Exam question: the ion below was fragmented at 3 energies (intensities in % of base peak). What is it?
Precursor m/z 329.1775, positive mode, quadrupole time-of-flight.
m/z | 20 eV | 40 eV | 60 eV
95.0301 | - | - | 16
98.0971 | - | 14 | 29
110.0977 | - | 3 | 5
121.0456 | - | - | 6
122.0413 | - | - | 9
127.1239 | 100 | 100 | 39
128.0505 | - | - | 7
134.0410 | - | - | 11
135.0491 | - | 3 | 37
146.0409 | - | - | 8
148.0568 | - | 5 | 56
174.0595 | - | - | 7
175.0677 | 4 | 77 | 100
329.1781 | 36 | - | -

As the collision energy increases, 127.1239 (C7H15N2+) gives way to 175.0677 (C10H8FN2+) as the dominant ion.
Which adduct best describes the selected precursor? [M+H]+
Key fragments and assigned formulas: 175.0677 C10H8FN2+; 127.1239 C7H15N2+; 98.0971 C6H12N+; 95.0301 C6H4F+
Formula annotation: C18H21FN4O
Give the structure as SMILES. O=C(Cc1ccn(-c2ccc(F)cc2)n1)N1CCC2(CC1)CNC2
